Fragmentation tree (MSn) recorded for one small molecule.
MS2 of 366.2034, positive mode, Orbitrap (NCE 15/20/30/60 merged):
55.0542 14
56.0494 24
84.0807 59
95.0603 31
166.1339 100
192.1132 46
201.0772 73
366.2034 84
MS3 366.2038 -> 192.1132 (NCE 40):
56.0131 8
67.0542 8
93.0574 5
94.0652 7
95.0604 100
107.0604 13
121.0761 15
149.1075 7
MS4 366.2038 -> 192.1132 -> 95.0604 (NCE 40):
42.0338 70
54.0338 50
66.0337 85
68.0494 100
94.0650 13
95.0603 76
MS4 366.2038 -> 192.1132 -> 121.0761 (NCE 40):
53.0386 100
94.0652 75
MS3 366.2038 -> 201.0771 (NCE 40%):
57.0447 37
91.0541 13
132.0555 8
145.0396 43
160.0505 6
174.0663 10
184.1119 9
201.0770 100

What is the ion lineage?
C19H24N7O+ -(C9H10N4)-> C10H14N3O+ -(C5H7NO)-> C5H7N2+
C19H24N7O+ -(C9H10N4)-> C10H14N3O+ -(C3H5NO)-> C7H9N2+
C19H24N7O+ -(C9H15N3)-> C10H9N4O+
adduct: [M+H]+
formula: C19H23N7O
smiles: Cc1[nH]ncc1C1CCN(C(=O)Nc2cccc(-c3ncn(C)n3)c2)CC1
